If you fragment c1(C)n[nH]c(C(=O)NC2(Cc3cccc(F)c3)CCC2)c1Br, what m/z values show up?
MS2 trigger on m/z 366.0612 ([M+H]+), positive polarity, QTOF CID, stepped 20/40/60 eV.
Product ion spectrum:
ProductMz	Intensity
80.0255	4
83.0292	3
109.0453	41
131.9444	2
135.0610	3
163.0919	7
186.9507	100
203.9769	57
366.0613	5
Collision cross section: 169.5
